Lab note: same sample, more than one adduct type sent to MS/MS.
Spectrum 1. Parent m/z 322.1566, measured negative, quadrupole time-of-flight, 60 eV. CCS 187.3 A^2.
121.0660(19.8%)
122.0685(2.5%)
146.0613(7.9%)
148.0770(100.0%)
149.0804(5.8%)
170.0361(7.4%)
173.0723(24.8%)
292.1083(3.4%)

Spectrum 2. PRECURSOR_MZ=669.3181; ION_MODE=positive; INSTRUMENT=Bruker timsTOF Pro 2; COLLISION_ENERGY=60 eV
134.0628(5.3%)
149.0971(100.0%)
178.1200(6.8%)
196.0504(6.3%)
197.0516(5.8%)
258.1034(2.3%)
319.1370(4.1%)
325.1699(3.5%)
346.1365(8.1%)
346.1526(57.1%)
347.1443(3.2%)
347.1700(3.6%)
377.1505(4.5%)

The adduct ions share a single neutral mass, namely 323.1639 from 322.1566 as [M-H]-; 323.1644 from 669.3181 as [2M+Na]+.
Formula	C19H21N3O2
Fragments	from the [2M+Na]+ precursor, 346.1526 C19H21N3NaO2+, 149.0971 C10H13O+
Smiles	COc1c(C)cc(CN(C)c2nc3ccccc3c(=O)[nH]2)cc1C
